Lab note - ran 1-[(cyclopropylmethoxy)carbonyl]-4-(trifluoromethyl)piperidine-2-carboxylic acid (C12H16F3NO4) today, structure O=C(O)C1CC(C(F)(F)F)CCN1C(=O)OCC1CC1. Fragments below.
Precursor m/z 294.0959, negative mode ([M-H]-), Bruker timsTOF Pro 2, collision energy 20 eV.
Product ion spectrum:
222.038  100 = C8H7F3NO3- | 150.054  40 = C6H7F3N- | 294.096  8 = C12H15F3NO4- | 202.032  5 = C8H6F2NO3- | 250.104  4 = C11H15F3NO2- | 194.043  4 | 178.049  3 = C7H7F3NO- | 68.995  2 = CF3-
CCS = 184.1
